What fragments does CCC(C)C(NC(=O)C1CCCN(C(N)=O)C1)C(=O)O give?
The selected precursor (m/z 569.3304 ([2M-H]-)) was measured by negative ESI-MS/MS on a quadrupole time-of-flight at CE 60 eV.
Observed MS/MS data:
[128.1081]=5 C7H14NO-
[130.0874]=15 C6H12NO2-
[197.1658]=25 C11H21N2O-
[241.1560]=100 C12H21N2O3-
[284.1607]=3 C13H22N3O4-
Collision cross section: 234.1
